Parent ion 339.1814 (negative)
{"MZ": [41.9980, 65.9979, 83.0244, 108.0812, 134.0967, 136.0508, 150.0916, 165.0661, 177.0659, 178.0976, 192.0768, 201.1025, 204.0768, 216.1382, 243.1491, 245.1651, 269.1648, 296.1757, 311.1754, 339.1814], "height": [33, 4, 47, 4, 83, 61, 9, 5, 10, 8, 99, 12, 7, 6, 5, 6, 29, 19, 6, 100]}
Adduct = [M-H]-
Neutral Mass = 340.1899
Candidate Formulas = C12H21FN10O (+0.9 ppm), C12H29FN6S2 (+2.2 ppm), C19H32OS2 (-2.3 ppm), C19H24N4O2 (-3.7 ppm), C19H29FO2S (+4.3 ppm); 21 CHNOPSFCl formulas within 5 ppm
Formula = C19H24N4O2
Fragments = 192.0768 C9H10N3O2-, 136.0508 C6H6N3O-, 134.0967 C9H12N-
Rdbe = 10
Smiles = CC(C)c1cccc(NC(=O)C2CCCN(c3cn[nH]c(=O)c3)C2)c1
Name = 1-(6-OXO-1,6-DIHYDROPYRIDAZIN-4-YL)-N-[3-(PROPAN-2-YL)PHENYL]PIPERIDINE-3-CARBOXAMIDE
Instrument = Orbitrap ID-X
Collision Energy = NCE 30
